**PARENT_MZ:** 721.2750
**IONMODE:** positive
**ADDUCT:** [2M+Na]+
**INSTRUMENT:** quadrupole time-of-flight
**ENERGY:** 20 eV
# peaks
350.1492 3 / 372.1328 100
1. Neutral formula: C20H19N3O3
